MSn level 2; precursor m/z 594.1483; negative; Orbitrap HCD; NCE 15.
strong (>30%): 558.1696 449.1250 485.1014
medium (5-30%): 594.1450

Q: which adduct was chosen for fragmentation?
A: [M+Cl]-
Q: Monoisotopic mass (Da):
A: 559.1786
Q: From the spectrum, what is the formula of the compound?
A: C30H27ClFN5O3
Q: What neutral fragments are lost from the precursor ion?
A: ClH (hydrogen chloride) to 558.1696
Q: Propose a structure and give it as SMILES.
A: CC#CC(=NOCC1COCCN1)c1ccc2ncnc(Nc3ccc(OCc4cccc(F)c4)c(Cl)c3)c2c1
Q: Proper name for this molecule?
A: Epertinib
